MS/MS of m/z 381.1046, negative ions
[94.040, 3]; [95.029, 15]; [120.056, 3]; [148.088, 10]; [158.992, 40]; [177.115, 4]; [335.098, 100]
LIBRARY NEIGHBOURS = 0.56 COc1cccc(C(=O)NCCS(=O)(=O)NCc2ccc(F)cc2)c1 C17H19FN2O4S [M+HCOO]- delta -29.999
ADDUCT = [M+HCOO]-
FORMULA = C15H17FN4O2S
FRAGMENTS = 335.098 C15H16FN4O2S-, 177.115 C9H13N4-, 158.992 C6H4FO2S-, 148.088 C8H10N3-, 95.029 C6H4F-
RDBE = 9
SMILES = O=S(=O)(c1cccc(F)c1)N1CCC(Nc2cccnn2)CC1
INSTRUMENT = Bruker timsTOF Pro 2
COLLISION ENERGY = 20/40/60 eV combined
CCS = 182.4
